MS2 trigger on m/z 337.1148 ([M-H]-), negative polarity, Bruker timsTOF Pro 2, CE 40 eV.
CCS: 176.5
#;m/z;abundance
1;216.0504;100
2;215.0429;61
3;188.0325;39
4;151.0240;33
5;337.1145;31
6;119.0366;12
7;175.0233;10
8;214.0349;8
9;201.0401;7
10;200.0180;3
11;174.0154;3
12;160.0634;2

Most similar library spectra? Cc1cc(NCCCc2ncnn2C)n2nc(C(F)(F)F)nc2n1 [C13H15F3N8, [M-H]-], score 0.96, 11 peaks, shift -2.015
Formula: C13H13F3N8
Resolved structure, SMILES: Cc1cc(NC2CCc3ncnn3C2)n2nc(C(F)(F)F)nc2n1
